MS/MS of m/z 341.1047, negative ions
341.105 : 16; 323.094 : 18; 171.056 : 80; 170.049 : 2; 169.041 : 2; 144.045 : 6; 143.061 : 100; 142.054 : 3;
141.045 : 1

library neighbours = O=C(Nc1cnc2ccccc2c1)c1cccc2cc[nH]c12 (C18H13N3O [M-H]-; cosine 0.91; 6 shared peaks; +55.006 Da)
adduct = [M-H]-
neutral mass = 342.1117
formula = C20H14N4O2
precursor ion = C20H13N4O2-
fragments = 323.094 C20H11N4O-; 171.056 C10H7N2O-; 143.061 C9H7N2-
smiles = c1ccnc2c(NC(=O)c3ccc(-c4ccccn4)[nH]c3=O)cccc12
instrument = Bruker timsTOF Pro 2
collision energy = 40 eV
ccs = 252.2
